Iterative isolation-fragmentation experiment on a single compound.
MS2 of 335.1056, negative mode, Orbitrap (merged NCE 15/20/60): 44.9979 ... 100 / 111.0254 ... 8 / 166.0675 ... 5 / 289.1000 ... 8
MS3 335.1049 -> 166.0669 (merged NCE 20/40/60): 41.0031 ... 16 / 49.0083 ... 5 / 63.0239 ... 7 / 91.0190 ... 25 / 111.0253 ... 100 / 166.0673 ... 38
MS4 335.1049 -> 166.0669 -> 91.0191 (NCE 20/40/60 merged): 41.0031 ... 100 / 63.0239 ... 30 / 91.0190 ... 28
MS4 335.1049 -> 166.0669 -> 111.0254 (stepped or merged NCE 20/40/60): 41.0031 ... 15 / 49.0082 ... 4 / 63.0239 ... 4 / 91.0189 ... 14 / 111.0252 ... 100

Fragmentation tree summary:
C16H16FN2O5- -(C7H7NO4)-> C9H9FNO- -(C3H6FN)-> C6H3O-
C16H16FN2O5- -(C7H7NO4)-> C9H9FNO- -(C3H5N)-> C6H4FO-
Q: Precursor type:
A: [M+HCOO]-
Q: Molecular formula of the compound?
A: C15H15FN2O3
Q: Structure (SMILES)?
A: O=C(NCc1ccoc1)NC1CCOc2ccc(F)cc21
